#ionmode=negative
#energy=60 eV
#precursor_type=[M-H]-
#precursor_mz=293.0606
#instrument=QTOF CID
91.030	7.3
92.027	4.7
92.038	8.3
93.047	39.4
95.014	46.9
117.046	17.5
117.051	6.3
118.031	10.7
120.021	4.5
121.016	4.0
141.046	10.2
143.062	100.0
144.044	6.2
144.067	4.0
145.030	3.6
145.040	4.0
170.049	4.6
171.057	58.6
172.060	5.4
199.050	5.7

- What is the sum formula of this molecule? C13H14N2O4S
- Peak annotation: 120.021 C7H4O2-; 93.047 C5H5N2-; 92.038 C5H4N2-; 92.027 C6H4O-; 91.030 C5H3N2-
- Neutral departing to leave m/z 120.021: C6H9N2O2S
- Predicted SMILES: O(C)c1ccc(S(=O)(=O)Nc2cccnc2)cc1OC
- Can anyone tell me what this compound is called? 3,4-dimethoxy-N-(pyridin-3-yl)benzene-1-sulfonamide
